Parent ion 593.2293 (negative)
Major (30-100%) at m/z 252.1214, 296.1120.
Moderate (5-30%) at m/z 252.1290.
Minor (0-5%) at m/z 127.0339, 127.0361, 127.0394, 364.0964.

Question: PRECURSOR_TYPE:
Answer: [2M-H]-
Question: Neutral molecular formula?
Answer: C15H17F2NO3
Question: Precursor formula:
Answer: C30H33F4N2O6-
Question: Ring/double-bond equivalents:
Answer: 7
Question: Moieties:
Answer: carboxylic acid; amide; benzene ring; piperidine
Question: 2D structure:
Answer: O=C(O)CC1CCCCN1C(=O)c1ccc(C(F)F)cc1
Question: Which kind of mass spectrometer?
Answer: Bruker timsTOF Pro 2
Question: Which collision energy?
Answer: stepped 20/40/60 eV
Question: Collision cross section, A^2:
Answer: 230.1
